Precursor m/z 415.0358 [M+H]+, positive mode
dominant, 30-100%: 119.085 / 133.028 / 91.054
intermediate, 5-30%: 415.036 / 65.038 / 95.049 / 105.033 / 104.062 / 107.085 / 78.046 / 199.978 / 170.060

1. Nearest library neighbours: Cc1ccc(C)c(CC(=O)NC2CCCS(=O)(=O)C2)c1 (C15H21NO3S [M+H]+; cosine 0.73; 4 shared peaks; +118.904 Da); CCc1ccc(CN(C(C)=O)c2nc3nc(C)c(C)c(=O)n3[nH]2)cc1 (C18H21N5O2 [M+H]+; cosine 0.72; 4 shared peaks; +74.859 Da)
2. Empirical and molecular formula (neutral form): C19H12Cl2N4O3
3. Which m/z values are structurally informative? 105.033 = benzoyl, 91.054 = benzyl/tropylium
4. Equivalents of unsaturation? 15
5. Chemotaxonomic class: Organoheterocyclic compounds > Benzofurans > Benzofuranones
6. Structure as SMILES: Cc1[nH]n(-c2nc3c(Cl)c(Cl)ccc3[nH]2)c(=O)c1C1OC(=O)c2ccccc21
7. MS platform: Orbitrap ID-X, MSn scans merged into one pseudo-MS2
8. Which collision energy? merged NCE 15/20/40/60
